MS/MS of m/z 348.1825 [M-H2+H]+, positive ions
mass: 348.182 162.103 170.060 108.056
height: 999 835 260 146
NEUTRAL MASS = 349.1903
FORMULA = C20H23N5O
PRECURSOR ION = C20H22N5O+
FRAGMENTS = 170.060 C11H8NO+; 162.103 C9H12N3+; 108.056 C5H6N3+
SMILES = O=C(NC1CCN(c2ncccn2)CC1)c1cccc(N2CC=CC2)c1
INSTRUMENT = Bruker timsTOF Pro 2
COLLISION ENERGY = 20 eV
CCS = 190.0
